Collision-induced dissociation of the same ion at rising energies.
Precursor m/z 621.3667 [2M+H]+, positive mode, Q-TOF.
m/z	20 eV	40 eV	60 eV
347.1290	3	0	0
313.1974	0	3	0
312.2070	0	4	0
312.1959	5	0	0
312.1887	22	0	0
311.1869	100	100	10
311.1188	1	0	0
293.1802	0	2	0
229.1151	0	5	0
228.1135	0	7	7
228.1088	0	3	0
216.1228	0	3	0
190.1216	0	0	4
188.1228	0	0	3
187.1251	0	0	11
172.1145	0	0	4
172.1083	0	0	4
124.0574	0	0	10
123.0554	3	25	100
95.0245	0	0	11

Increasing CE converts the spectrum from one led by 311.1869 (C18H23N4O+) to one led by 123.0554 (C6H7N2O+).
Assign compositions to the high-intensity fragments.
311.1869 C18H23N4O+, 123.0554 C6H7N2O+, 95.0245 C4H3N2O+
What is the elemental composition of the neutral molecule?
C18H22N4O
SMILES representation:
CCn1cc(C(=O)N2CC3CCCN3Cc3ccccc32)cn1
